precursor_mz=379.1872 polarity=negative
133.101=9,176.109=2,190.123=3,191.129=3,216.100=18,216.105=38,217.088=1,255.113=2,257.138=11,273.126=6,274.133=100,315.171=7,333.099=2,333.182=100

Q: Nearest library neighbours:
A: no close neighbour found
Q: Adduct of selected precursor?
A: [M+HCOO]-
Q: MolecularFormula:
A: C18H26N2O4
Q: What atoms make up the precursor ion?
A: C19H27N2O6-
Q: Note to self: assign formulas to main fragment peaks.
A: 333.182 C18H25N2O4-; 315.171 C18H23N2O3-; 273.126 C15H17N2O3-; 216.105 C13H14NO2-; 190.123 C12H16NO-; 133.101 C10H13-
Q: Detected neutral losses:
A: CH2O2 (formic acid from the adduct) to 333.182
Q: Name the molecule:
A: 2-[(4-tert-butylphenyl)formamido]-N-[(1,3-dioxan-2-yl)methyl]acetamide
Q: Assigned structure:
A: CC(C)(C)c1ccc(C(=O)NCC(=O)NCC2OCCCO2)cc1
Q: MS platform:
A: Bruker timsTOF Pro 2
Q: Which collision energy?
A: 40 eV
Q: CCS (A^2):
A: 201.5
